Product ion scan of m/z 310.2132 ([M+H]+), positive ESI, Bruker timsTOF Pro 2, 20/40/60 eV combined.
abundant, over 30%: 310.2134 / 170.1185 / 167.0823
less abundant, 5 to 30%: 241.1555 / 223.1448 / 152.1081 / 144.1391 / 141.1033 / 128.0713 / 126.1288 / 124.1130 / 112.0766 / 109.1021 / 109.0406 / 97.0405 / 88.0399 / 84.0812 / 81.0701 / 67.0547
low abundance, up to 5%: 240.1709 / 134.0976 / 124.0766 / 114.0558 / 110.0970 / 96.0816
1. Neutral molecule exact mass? 309.2052
2. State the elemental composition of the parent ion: C16H28N3O3+
3. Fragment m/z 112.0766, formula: C6H10NO+
4. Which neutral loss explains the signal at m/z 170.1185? C7H12N2O
5. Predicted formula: C16H27N3O3
6. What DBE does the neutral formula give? 5
7. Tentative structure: C(NC(=O)N1CCC(O)CC(C)(C)C1)c1cnc(CCC)o1
8. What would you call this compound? 5-hydroxy-3,3-dimethyl-N-[(2-propyl-1,3-oxazol-5-yl)methyl]azepane-1-carboxamide
